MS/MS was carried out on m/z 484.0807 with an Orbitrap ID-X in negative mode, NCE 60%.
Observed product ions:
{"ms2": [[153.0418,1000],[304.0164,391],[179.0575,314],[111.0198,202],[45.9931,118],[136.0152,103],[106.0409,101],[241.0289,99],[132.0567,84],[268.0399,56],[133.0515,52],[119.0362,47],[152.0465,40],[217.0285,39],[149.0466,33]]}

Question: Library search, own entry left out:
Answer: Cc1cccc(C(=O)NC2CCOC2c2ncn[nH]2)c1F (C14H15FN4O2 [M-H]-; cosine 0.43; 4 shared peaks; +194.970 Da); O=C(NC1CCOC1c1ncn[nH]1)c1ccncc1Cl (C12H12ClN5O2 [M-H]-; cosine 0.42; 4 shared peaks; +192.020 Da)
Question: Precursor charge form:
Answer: [M-H]-
Question: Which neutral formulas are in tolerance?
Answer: C20H17Cl2N9O2 (-0.5 ppm), C26H11N7O4 (+1.5 ppm), C24H16N5O5P (-1.9 ppm), C16H23ClF2N5O4PS (+3.1 ppm), C16H22F6NO5PS (+4.0 ppm); 204 CHNOPSFCl formulas within 5 ppm
Question: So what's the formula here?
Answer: C20H17Cl2N9O2
Question: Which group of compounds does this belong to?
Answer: Diazines / Pyrimidines and pyrimidine derivatives
Question: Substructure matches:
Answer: nitro; benzene ring; pyridine; imidazole; pyrimidine; aryl chloride
Question: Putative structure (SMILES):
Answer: Nc1nc(NCCNc2ncc(-n3ccnc3)c(-c3ccc(Cl)cc3Cl)n2)ccc1[N+](=O)[O-]
